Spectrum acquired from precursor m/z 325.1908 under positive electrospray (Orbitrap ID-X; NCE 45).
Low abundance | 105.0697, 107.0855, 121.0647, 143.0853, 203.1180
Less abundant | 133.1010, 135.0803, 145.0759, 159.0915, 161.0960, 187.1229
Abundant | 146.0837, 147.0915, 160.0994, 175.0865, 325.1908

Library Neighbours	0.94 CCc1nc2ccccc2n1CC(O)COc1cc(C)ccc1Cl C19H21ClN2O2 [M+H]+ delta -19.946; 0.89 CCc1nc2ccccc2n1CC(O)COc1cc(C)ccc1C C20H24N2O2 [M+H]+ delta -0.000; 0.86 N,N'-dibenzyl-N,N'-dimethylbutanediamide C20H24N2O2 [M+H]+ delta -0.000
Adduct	[M+H]+
Neutral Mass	324.1838
Formula	C20H24N2O2
Fragments	175.0865 C10H11N2O+, 160.0994 C10H12N2+, 147.0915 C9H11N2+, 146.0837 C9H10N2+, 145.0759 C9H9N2+
Groups	alcohol; benzene ring; imidazole
Smiles	CCc1nc2ccccc2n1CC(O)COc1ccc(C)c(C)c1
